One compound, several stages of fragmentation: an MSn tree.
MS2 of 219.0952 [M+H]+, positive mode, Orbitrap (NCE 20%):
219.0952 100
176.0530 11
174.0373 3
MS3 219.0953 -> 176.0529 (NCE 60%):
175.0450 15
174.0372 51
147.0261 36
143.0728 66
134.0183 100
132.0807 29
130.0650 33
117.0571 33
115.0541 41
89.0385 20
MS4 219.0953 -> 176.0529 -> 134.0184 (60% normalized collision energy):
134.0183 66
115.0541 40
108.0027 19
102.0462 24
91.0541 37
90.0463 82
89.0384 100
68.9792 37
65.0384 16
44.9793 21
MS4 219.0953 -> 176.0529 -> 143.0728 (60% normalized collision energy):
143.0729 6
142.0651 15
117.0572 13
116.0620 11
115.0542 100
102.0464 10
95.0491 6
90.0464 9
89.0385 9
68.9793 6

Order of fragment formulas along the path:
C12H15N2S+ -(C2H5N)-> C10H10NS+ -(C2H4N)-> C8H6S+
C12H15N2S+ -(C2H5N)-> C10H10NS+ -(HS)-> C10H9N+
Deduce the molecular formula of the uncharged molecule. C12H14N2S. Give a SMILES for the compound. c1cc(N2CCNCC2)c2ccsc2c1.
